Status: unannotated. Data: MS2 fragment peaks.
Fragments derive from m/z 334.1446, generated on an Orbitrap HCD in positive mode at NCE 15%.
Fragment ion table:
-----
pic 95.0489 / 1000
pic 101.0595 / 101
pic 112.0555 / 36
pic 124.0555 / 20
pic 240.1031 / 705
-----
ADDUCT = [M+H]+
NEUTRAL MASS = 333.1376
PRECURSOR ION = C18H21FNO4+
FRAGMENTS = 240.1031 C12H15FNO3+; 112.0555 C6H7FN+; 101.0595 C5H9O2+; 95.0489 C6H7O+
FORMULA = C18H20FNO4
RDBE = 9
GROUPS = amide, benzene ring, furan, aryl fluoride
SMILES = Cc1ccc(CN(C(=O)C2OCCOC2C)c2ccc(F)cc2)o1
